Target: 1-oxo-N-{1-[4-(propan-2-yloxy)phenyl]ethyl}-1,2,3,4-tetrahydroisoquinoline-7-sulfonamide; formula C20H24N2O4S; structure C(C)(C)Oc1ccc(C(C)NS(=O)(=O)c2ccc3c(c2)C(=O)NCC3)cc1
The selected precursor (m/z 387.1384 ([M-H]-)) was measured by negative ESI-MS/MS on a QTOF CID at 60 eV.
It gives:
         m/z      rel_int   Annotation
     118.030          999      C7H4NO-
     146.061          913      C9H8NO-
     210.023          711    C9H8NO3S-
     329.063          696 C16H13N2O4S-
     162.056           64
      90.035           30       C6H4N-
     211.022           24
CCS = 192.6
